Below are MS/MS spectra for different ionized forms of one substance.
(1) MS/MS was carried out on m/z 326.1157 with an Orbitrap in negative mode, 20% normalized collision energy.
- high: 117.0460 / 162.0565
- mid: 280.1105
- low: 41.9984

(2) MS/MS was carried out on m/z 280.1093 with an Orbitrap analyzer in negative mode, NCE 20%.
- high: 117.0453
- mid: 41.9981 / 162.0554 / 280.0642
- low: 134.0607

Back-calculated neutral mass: 281.1175 from 326.1157 as [M+HCOO]-, 281.1166 from 280.1093 as [M-H]-.
Predicted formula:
C16H15N3O2
Major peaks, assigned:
from the [M+HCOO]- precursor, 280.1105 C16H14N3O2-; 162.0565 C9H8NO2-; 117.0460 C7H5N2-
SMILES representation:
c1ccccc1C(O)CNC(=O)Nc1ccc(C#N)cc1
